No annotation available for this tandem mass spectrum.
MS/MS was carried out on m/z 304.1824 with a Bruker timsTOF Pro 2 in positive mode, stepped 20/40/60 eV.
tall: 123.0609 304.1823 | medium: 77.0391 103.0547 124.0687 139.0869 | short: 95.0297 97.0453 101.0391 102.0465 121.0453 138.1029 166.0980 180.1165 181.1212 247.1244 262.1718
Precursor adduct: [M+H]+. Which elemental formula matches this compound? C17H22FN3O. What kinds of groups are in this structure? tertiary amine; benzene ring; piperidine; aryl fluoride. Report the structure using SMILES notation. Cc1nnc(C2CCCN(Cc3cc(F)ccc3C)C2C)o1.
